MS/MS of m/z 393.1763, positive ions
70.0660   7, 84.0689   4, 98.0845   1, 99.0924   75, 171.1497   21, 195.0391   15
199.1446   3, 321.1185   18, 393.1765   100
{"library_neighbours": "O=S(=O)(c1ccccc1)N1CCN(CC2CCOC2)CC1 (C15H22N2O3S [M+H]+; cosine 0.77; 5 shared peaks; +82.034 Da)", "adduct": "[M+H]+", "neutral_mass": "392.1682", "formula": "C19H25FN4O2S", "fragments": "321.1185 C15H18FN4OS+; 171.1497 C9H19N2O+; 99.0924 C5H11N2+", "groups": "amide, alcohol, tertiary amine, benzene ring, piperazine, thiazole, aryl fluoride", "smiles": "CC(C)(CO)N1CCN(CC(=O)Nc2nc(-c3ccc(F)cc3)cs2)CC1", "name": "N-[4-(4-fluorophenyl)-1,3-thiazol-2-yl]-2-[4-(1-hydroxy-2-methylpropan-2-yl)piperazin-1-yl]acetamide", "instrument": "Bruker timsTOF Pro 2", "collision_energy": "stepped 20/40/60 eV", "ccs": "201.0"}
